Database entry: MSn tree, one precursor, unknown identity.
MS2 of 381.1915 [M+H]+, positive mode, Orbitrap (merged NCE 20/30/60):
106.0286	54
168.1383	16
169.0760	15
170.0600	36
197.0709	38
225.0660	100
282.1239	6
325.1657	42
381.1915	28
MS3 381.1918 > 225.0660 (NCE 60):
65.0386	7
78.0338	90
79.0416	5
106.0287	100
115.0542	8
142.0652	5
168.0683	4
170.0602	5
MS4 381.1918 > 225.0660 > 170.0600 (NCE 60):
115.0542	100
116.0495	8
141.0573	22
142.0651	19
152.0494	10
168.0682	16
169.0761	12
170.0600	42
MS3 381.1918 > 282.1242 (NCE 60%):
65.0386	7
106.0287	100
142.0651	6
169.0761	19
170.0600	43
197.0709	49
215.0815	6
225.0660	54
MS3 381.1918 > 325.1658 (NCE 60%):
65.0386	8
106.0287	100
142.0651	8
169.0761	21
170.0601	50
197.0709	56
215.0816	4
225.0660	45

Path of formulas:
C21H25N4O3+ -(C8H16N2O)-> C13H9N2O2+ -(C2HNO)-> C11H8NO+
C21H25N4O3+ -(C5H9NO)-> C16H16N3O2+
C21H25N4O3+ -(C3H4O)-> C18H21N4O2+
Question: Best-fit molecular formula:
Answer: C21H24N4O3
Question: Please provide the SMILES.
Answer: CCC(=O)N1CCCN(C(=O)c2cccc(NC(=O)c3cccnc3)c2)CC1
